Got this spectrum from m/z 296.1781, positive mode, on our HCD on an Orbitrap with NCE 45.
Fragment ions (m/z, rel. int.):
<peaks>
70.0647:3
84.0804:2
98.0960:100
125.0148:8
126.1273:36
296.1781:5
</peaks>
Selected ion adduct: [M+H]+
Which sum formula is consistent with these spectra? C17H26ClNO
Propose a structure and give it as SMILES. Clc1ccc(CCCOCCCN2CCCCC2)cc1
Name: Pitolisant
